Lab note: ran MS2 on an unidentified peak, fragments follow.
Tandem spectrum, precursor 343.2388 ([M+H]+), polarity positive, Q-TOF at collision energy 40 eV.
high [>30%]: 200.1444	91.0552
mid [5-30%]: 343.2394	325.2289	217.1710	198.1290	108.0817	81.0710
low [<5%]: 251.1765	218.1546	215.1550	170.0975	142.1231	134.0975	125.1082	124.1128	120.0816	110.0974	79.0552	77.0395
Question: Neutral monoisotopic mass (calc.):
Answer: 342.2307
Question: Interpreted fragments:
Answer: 217.1710 C14H21N2+, 200.1444 C14H18N+, 91.0552 C7H7+
Question: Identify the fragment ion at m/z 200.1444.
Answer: C14H18N+
Question: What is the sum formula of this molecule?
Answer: C21H30N2O2
Question: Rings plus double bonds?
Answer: 8
Question: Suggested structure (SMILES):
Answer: O=C(NC1CCC2CN(Cc3ccccc3)CC21)C1CCC(O)CC1
